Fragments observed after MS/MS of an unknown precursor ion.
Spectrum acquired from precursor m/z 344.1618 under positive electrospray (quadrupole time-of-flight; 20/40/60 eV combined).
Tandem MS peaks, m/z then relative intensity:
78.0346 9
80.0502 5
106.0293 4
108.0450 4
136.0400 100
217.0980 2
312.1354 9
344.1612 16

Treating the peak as [M+H]+ leaves a neutral of 344.1618 - 1.0073 = 343.1545 Da.
The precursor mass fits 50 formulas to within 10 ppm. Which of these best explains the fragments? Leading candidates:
C18H21N3O4 +3.8 ppm, 100%
C13H22ClN7O2 +6.3 ppm, 98%
C12H22N7O3P +6.8 ppm, 100%
Candidate C18H21N3O4 preferred (+3.8 ppm, RDBE 10); candidates such as C12H22N7O3P achieve the same coverage only with more heteroatom kinds.
So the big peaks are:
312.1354 C17H18N3O3+, loss of methanol (CH4O)
136.0400 C7H6NO2+, loss of C11H16N2O2
106.0293 C6H4NO+, loss of C12H18N2O3
80.0502 C5H6N+, loss of C13H16N2O4
78.0346 C5H4N+, loss of C13H18N2O4
Matched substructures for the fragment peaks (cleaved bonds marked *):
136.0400 *C(=O)c1cccnc1OC
106.0293 *c1cccnc1OC
78.0346 *c1cccnc1*
Output: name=methyl 1-[1-(2-methoxypyridine-3-carbonyl)piperidin-4-yl]-1H-pyrrole-2-carboxylate; formula=C18H21N3O4; smiles=COC(=O)c1cccn1C1CCN(C(=O)c2cccnc2OC)CC1
